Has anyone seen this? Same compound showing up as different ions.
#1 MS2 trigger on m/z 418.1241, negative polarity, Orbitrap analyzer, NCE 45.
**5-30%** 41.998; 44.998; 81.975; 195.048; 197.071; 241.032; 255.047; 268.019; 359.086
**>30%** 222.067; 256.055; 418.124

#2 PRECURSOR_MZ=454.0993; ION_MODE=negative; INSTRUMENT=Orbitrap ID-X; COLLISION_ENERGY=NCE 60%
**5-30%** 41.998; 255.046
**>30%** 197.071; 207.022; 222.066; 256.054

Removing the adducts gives 419.1314 from 418.1241 as [M-H]-; 419.1299 from 454.0993 as [M+Cl]-.
Q: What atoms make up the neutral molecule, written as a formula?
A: C23H21N3O3S
Q: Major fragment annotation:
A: from the [M+Cl]- precursor, 41.998 CNO-
Q: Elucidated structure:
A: COc1cccc(CCC(=O)Nc2ccc3c(c2)Sc2ncccc2C(=O)N3C)c1
